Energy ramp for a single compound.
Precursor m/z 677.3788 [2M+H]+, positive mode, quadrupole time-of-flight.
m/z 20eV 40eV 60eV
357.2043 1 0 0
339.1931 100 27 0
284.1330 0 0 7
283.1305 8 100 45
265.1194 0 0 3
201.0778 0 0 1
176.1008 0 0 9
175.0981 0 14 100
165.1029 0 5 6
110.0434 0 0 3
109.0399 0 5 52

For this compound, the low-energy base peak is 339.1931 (C18H23N6O+) and the high-energy base peak is 175.0981 (C9H11N4+).
Q: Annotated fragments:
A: 339.1931 C18H23N6O+; 283.1305 C14H15N6O+; 175.0981 C9H11N4+; 109.0399 C5H5N2O+
Q: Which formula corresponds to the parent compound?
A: C18H22N6O
Q: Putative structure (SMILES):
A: Cc1cc(C(=O)Nc2cccc(-c3ncn(C)n3)c2)nn1C(C)(C)C
